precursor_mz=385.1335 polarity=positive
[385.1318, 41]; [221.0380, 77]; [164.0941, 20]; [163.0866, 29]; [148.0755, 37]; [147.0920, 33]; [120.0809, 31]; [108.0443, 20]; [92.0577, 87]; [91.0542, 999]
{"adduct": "[M+H]+", "formula": "C19H20N4O3S", "fragments": "221.0380 C10H9N2O2S+; 148.0755 C9H10NO+; 147.0920 C9H11N2+; 120.0809 C8H10N+; 91.0542 C7H7+", "smiles": "O=S(=O)(NC1CCOC1c1cccnc1)c1cnn(Cc2ccccc2)c1", "instrument": "Bruker timsTOF Pro 2", "collision_energy": "40 eV", "ccs": "187.2"}
